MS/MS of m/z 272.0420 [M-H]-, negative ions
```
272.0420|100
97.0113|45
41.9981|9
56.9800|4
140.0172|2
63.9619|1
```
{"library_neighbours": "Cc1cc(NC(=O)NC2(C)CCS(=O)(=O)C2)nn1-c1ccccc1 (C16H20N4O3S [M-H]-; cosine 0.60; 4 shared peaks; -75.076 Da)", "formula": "C11H15NO3S2", "diagnostic_ions": "41.9981 = cyanate", "smiles": "CCC1(S(=O)(=O)NC(=O)c2ccc(C)s2)CC1", "instrument": "Orbitrap ID-X", "collision_energy": "merged NCE 20/45/60"}
